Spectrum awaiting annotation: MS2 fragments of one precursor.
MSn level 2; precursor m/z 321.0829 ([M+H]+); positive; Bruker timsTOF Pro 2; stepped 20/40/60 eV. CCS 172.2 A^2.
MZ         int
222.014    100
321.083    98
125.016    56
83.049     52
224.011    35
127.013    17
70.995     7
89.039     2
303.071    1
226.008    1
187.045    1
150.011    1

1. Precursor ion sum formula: C16H18ClN2OS+
2. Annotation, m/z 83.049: C5H7O+
3. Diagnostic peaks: 125.016 = chlorobenzyl
4. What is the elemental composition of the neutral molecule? C16H17ClN2OS
5. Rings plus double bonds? 9
6. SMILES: CC1(C(=O)NCc2csc(Cc3ccc(Cl)cc3)n2)CC1
7. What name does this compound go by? N-({2-[(4-chlorophenyl)methyl]-1,3-thiazol-4-yl}methyl)-1-methylcyclopropane-1-carboxamide
